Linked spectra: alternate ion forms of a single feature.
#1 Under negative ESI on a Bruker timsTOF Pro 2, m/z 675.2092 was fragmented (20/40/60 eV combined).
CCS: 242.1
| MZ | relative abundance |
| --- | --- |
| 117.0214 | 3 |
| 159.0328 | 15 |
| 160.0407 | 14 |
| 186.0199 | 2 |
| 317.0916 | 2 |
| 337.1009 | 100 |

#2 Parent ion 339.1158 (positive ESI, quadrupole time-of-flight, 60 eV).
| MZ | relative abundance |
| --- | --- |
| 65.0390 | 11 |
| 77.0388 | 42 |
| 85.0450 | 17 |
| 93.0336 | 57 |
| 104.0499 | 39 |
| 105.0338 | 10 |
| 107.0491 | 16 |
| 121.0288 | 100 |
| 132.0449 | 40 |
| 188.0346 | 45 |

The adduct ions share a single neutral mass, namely 338.1082 from 675.2092 as [2M-H]-, 338.1085 from 339.1158 as [M+H]+.
Formula	C16H16F2N2O4
Fragments	from the [M+H]+ precursor, 188.0346 C10H6NO3+, 132.0449 C8H6NO+, 93.0336 C6H5O+, 85.0450 C5H6F+, 77.0388 C6H5+
Smiles	O=C(c1cc(-c2cccc(O)c2)on1)N1CCC(F)(F)C(CO)C1
